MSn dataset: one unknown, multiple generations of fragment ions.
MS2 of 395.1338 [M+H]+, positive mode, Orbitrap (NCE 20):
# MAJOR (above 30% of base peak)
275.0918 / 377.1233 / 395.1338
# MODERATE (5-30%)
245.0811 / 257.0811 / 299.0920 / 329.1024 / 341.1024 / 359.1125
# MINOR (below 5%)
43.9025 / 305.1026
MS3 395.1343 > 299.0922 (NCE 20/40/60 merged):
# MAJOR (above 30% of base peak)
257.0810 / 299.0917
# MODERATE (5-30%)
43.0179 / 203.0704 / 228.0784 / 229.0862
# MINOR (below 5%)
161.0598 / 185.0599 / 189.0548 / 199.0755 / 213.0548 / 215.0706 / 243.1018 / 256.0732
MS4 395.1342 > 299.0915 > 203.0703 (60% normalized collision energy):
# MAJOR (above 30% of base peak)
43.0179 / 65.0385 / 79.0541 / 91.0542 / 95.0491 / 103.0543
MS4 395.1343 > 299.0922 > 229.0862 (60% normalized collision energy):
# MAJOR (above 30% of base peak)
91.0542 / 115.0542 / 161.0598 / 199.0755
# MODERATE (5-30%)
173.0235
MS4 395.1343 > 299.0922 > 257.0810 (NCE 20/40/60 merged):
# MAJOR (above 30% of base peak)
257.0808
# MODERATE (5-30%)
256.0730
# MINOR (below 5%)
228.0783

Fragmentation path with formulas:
C19H23O9+ -(C2H8O4)-> C17H15O5+ -(C5H4O2)-> C12H11O3+
C19H23O9+ -(C2H8O4)-> C17H15O5+ -(C3H2O2)-> C14H13O3+
C19H23O9+ -(C2H8O4)-> C17H15O5+ -(C2H2O)-> C15H13O4+
Formula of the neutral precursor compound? C19H22O9. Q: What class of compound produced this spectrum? Organic oxygen compounds > Organooxygen compounds > Carbohydrates and carbohydrate conjugates. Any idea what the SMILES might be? CC(=O)Cc1cc(=O)c2c(C)cc(O)c(C3OC(CO)C(O)C(O)C3O)c2o1. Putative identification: Aloeresin B. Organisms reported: Aloe vera, Aloe ferox, among others.
